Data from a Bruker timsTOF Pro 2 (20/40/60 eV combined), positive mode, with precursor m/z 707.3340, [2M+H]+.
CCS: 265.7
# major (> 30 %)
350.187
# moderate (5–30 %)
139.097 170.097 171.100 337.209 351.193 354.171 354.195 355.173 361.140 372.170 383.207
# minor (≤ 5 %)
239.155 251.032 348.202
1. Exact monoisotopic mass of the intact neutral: 353.1627
2. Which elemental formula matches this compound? C21H23NO4
3. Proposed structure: O=C(O)c1ccc(C(=O)N2CCC(OCCc3ccccc3)CC2)cc1
